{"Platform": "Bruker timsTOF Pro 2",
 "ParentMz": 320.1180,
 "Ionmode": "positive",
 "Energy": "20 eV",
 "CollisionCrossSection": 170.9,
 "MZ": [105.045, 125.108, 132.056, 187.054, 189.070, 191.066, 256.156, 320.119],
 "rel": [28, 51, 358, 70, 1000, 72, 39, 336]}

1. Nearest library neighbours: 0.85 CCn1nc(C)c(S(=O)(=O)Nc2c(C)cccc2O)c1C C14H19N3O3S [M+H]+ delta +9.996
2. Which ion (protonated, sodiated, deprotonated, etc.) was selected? [M+H]+
3. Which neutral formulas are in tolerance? C14H17N5O2S (+1.3 ppm), C12H24Cl2FNO3 (-3.1 ppm), C16H18ClN3O2 (+6.2 ppm); 52 CHNOPSFCl formulas within 10 ppm
4. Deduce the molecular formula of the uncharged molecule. C14H17N5O2S
5. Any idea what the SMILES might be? CCn1nc(C)c(S(=O)(=O)Nc2cnn3ccccc23)c1C
